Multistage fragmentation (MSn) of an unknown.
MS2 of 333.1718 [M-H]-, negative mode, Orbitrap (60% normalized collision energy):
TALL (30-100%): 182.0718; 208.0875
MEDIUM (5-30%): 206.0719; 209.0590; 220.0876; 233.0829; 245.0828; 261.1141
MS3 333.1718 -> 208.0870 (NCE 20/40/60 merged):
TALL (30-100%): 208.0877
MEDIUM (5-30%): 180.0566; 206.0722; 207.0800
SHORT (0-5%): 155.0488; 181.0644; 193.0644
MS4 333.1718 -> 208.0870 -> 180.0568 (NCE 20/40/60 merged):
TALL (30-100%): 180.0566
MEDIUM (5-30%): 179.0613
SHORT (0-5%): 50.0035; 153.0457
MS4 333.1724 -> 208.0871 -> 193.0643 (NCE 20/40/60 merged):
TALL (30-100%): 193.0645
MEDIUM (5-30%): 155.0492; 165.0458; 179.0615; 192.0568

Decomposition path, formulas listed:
C20H21N4O- -(C7H11NO)-> C13H10N3- -(C2H4)-> C11H6N3-
C20H21N4O- -(C7H11NO)-> C13H10N3- -(CH3)-> C12H7N3-
formula	C20H22N4O
smiles	CCc1c(C)c(C#N)c2nc3ccccc3n2c1NCC1CCCO1
